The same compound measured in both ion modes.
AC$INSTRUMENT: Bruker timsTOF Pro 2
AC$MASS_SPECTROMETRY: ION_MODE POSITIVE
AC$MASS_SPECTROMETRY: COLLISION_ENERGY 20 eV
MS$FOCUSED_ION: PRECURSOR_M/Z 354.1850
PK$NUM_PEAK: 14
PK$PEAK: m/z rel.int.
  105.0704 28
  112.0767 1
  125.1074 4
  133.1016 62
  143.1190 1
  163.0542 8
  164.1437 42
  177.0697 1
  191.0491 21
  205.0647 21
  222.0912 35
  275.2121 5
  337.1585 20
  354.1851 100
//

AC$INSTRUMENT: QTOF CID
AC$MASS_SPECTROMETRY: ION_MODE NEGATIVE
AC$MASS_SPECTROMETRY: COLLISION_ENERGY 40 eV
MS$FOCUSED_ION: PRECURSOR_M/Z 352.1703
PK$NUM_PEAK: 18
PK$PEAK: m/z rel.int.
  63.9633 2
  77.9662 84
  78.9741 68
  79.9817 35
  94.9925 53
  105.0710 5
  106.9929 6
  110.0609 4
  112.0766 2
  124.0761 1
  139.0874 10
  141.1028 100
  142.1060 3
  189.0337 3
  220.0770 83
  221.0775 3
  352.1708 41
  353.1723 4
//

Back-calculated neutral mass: 353.1777 from 354.1850 as [M+H]+, 353.1776 from 352.1703 as [M-H]-.
Q: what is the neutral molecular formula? C17H27N3O3S
Q: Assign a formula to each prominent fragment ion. from the [M+H]+ precursor, 337.1585 C17H25N2O3S+, 275.2121 C17H27N2O+, 164.1437 C11H18N+, 133.1016 C10H13+, 105.0704 C8H9+
What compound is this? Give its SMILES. Cc1ccccc1CC(C)N(C)C(=O)C1CCN(S(N)(=O)=O)CC1
